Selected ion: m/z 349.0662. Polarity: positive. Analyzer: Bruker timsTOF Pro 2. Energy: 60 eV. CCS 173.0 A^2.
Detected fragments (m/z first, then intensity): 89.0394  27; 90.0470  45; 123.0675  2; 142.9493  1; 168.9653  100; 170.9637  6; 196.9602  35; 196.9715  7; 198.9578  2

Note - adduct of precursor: [M+H]+
So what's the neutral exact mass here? 348.0586
Precursor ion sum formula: C15H18BrN4O+
Base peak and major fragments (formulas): 196.9602 C8H6BrO+; 168.9653 C7H6Br+; 90.0470 C7H6+
Suggest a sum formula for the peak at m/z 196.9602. C8H6BrO+
The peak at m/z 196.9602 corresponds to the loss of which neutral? C7H12N4
Q: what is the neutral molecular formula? C15H17BrN4O
RDB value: 9
functional_groups: amide, benzene ring, piperidine, aryl bromide
Molecular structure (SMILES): Cc1ccc(C(=O)N2CCCCC2c2nc[nH]n2)cc1Br
Title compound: 1-(3-bromo-4-methylbenzoyl)-2-(1H-1,2,4-triazol-3-yl)piperidine
